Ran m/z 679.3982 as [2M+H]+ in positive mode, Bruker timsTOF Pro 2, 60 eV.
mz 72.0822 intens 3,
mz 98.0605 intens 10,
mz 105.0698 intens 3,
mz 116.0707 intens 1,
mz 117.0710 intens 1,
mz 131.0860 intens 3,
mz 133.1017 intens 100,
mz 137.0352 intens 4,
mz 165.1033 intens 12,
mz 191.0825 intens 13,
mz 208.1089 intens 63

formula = C20H25N3O2
fragments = 208.1089 C10H14N3O2+, 191.0825 C10H11N2O2+, 165.1033 C9H13N2O+, 133.1017 C10H13+, 98.0605 C5H8NO+
groups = amide; benzene ring; pyrrolidine
smiles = Cc1cccc(C(C)NC(=O)c2c[nH]c(C(=O)N3CCCC3)c2)c1C
